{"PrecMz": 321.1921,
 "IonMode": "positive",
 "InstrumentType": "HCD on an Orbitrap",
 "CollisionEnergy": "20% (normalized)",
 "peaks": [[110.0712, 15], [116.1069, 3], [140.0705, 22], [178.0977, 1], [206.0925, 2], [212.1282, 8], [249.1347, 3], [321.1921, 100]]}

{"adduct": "[M+H]+", "candidate_formulas": "C16H24N4O3 (-0.1 ppm), C10H25N8O2P (+3.2 ppm), C15H28O7 (+4.1 ppm); 10 CHNOPSFCl formulas within 5 ppm", "formula": "C16H24N4O3", "groups": "amide; lactam; morpholine; pyrazole", "smiles": "Cn1cc(N2CC(C(=O)N3CCOCC3(C)C)CCC2=O)cn1"}
